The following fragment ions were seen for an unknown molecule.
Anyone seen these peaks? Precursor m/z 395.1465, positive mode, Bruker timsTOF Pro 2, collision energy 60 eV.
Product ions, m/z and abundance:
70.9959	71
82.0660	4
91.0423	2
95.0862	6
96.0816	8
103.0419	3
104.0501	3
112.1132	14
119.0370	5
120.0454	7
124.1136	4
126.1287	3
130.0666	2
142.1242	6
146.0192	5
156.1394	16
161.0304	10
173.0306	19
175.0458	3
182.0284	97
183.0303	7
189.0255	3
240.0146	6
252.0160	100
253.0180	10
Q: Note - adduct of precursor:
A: [M+H]+
Q: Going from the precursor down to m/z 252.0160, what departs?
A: C8H17NO
Q: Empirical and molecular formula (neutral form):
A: C19H26N2O3S2
Q: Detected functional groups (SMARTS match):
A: alcohol, tertiary amine, benzene ring, pyrrolidine, thiazole
Q: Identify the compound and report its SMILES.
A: C1CC(CO)(CCC)CN1Cc1csc(-c2ccc(S(C)(=O)=O)cc2)n1
